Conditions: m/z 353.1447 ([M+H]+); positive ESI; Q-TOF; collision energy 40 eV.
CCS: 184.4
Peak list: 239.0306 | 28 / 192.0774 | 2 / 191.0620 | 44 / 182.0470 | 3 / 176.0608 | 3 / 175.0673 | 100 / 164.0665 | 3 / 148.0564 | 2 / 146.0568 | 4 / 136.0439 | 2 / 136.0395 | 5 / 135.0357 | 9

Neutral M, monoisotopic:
352.1369
What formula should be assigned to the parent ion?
C16H22FN4O2S+
Top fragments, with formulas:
175.0673 C10H8FN2+
Fragment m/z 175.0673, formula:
C10H8FN2+
Q: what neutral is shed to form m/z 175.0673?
C6H14N2O2S
Which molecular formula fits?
C16H21FN4O2S
Determine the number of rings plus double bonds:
8
Moieties:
secondary amine, sulfonamide, benzene ring, piperidine, pyrazole, aryl fluoride
Substance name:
1-[3-fluoro-4-(4-methyl-1H-pyrazol-1-yl)benzenesulfonyl]-N-methylpiperidin-4-amine
Structural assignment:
N(C)C1CCN(S(=O)(=O)c2ccc(-n3cc(C)cn3)c(F)c2)CC1
